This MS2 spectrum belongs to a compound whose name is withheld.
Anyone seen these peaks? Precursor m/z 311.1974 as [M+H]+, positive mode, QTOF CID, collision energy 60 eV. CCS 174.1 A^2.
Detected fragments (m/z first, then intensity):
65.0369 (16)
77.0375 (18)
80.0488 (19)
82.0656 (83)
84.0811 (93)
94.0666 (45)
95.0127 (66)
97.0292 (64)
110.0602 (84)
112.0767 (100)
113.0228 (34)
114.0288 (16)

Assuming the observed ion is [M+H]+, M is 311.1974 - 1.0073 = 310.1901 Da.
Formula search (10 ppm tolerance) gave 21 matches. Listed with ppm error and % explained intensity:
C16H26N2O4 +2.8 ppm, 92%
C14H28F2N2OS +3.5 ppm, 56%
C14H23FN6O -5.2 ppm, 82%
C16H27ClN4 -7.4 ppm, 71%
m/z 97.0292 fits C16H26N2O4 (as C5H5O2+) and rules out C14H23FN6O.
Highest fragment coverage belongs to C16H26N2O4, which deviates by +2.8 ppm and has RDBE 5.
Key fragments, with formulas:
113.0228 C5H5O3+, loss of C11H22N2O
112.0767 C6H10NO+, loss of C10H17NO3
110.0602 C6H8NO+, loss of C10H19NO3
97.0292 C5H5O2+, loss of C11H22N2O2
95.0127 C5H3O2+, loss of C11H24N2O2
94.0666 C6H8N+, loss of C10H19NO4
84.0811 C5H10N+, loss of C11H17NO4; tetrahydropyridinium (piperidine type)
82.0656 C5H8N+, loss of C11H19NO4
80.0488 C5H6N+, loss of C11H21NO4
Confirmed: CC(C)C(C)NC(=O)C1CCN(C(=O)C2(C(=O)O)CC2)CC1 (C16H26N2O4).
